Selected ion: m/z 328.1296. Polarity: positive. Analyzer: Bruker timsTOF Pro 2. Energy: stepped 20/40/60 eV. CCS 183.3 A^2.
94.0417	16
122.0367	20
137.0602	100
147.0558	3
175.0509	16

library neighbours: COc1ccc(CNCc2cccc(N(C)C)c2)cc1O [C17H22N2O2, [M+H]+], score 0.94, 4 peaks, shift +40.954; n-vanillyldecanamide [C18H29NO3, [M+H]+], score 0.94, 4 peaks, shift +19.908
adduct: [M+H]+
formula: C17H17N3O4
smiles: COc1ccc(CNC(=O)c2ccc3c(c2)[nH]c(=O)n3C)cc1O
name: N-[(3-hydroxy-4-methoxyphenyl)methyl]-1-methyl-2-oxo-2,3-dihydro-1H-1,3-benzodiazole-5-carboxamide
